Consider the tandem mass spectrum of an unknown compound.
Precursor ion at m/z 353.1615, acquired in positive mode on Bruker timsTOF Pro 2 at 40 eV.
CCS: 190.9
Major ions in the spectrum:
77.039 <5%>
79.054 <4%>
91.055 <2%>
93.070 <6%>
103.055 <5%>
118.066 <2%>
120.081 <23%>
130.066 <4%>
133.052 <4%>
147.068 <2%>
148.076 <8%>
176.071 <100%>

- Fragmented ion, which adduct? [M+H-CH3OH]+
- Write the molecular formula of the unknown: C20H24N4O4
- Structure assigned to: methyl 2-methyl-5-{[3-(2-oxoimidazolidin-1-yl)phenyl]carbamoyl}-4-propyl-1H-pyrrole-3-carboxylate
- Annotated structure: CCCc1c(C(=O)Nc2cccc(N3CCNC3=O)c2)[nH]c(C)c1C(=O)OC
